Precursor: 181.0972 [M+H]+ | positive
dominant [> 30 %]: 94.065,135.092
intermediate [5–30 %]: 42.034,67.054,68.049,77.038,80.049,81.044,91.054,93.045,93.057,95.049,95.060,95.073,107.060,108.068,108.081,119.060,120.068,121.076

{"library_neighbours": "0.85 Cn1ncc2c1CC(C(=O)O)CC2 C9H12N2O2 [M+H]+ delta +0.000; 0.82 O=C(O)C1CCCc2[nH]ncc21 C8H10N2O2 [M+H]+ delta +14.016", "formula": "C9H12N2O2", "fragments": "135.092 C8H11N2+; 108.081 C7H10N+; 95.060 C5H7N2+; 94.065 C6H8N+; 67.054 C5H7+", "neutral_losses": "CH2O2 (formic acid (or H2O + CO)) to 135.092", "rdbe": "5", "smiles": "Cn1cc2c(n1)CCCC2C(=O)O", "instrument": "Orbitrap ID-X", "collision_energy": "60% (normalized)"}
